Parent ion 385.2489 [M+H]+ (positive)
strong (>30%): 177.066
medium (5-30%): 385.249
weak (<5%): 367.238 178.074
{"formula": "C23H32N2O3", "fragments": "178.074 C9H10N2O2+, 177.066 C9H9N2O2+", "rdbe": "9", "class": "Isoindoles and derivatives / Isoindoles", "groups": "phenol, alcohol, benzene ring", "smiles": "CC1CCC2C(C)(C)C(O)CCC2(C)C12Cc1c(O)cc3c(c1O2)C(N)=NC3", "instrument": "Orbitrap ID-X", "collision_energy": "NCE 45%"}
